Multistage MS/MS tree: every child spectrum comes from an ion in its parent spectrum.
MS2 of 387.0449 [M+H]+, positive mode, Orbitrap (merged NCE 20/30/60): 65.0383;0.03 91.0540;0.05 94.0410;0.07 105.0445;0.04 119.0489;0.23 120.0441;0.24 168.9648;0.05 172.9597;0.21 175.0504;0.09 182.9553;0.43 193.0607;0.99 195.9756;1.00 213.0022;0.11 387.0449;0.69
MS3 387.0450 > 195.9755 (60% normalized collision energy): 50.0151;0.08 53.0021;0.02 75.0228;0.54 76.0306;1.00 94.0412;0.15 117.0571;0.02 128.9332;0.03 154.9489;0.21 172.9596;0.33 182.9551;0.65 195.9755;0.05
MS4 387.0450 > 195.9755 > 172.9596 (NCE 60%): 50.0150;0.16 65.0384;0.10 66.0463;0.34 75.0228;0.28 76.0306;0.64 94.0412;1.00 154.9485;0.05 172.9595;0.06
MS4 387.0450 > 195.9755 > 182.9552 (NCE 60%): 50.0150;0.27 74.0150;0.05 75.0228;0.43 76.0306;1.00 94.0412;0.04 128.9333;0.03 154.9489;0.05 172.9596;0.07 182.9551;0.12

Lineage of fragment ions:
C17H16BrN4O2+ -(C9H9N3O2)-> C8H7BrN+
Q: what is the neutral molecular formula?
C17H15BrN4O2
SMILES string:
CC(=NNC(=O)c1cc(-c2ccc(C)o2)[nH]n1)c1ccc(Br)cc1
